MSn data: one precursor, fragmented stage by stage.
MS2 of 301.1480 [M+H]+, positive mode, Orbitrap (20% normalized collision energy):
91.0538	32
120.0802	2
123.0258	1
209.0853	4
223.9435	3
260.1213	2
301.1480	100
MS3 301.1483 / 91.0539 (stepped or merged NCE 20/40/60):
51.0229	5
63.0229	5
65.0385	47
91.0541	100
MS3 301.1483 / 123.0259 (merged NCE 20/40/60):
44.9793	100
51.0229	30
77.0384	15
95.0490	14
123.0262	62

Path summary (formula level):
C16H21N4S+, minus C9H14N4S gives C7H7+
formula	C16H20N4S
smiles	Cc1nsc(N2CC3CN(Cc4ccccc4)CC3C2)n1
